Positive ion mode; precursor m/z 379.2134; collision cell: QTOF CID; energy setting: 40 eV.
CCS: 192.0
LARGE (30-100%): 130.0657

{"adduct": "[M+H]+", "candidate_formulas": "C22H26N4O2 (+1.4 ppm), C18H34O6S (-3.9 ppm), C14H30F4N4OS (-4.0 ppm); 52 CHNOPSFCl formulas within 10 ppm", "formula": "C22H26N4O2", "smiles": "CCNC(=O)c1cccc(NC(=O)CN(CC)Cc2ccc3[nH]ccc3c2)c1"}
